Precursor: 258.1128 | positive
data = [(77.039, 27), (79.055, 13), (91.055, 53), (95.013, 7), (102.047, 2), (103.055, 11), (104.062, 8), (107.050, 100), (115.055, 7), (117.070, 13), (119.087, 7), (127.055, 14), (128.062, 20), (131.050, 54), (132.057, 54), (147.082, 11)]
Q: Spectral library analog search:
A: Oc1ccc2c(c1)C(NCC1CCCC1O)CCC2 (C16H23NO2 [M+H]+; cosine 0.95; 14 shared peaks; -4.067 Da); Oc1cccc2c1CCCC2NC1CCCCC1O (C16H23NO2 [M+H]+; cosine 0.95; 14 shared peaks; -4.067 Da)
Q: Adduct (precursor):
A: [M+H]+
Q: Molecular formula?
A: C15H15NO3
Q: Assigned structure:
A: c1ccc2c(c1O)CCCC2NC(=O)c1ccoc1
Q: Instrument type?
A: Bruker timsTOF Pro 2
Q: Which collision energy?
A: 60 eV
Q: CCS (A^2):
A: 156.7
